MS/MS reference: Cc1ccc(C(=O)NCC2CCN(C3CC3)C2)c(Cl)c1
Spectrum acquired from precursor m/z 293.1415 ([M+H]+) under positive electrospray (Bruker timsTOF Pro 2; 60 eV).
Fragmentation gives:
High (30-100%): 125.016, 153.011. Mid (5-30%): 89.039, 99.000.
CCS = 167.5
